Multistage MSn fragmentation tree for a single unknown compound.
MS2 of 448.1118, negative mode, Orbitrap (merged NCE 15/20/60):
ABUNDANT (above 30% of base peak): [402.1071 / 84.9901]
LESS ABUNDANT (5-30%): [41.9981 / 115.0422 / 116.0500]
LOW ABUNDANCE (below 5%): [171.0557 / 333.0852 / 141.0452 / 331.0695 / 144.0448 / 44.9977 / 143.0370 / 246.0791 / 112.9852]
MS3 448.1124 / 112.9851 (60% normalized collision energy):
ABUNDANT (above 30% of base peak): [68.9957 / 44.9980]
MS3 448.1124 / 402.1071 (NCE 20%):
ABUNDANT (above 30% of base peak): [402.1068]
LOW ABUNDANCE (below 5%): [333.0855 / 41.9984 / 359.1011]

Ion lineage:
C21H17F3N3O5-, minus CH2O2 gives C20H15F3N3O3-
1. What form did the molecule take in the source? [M+HCOO]-
2. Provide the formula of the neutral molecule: C20H16F3N3O3
3. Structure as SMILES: O=C1NCCN(C(=O)c2ccc3cc[nH]c3c2)C1c1ccc(OC(F)(F)F)cc1
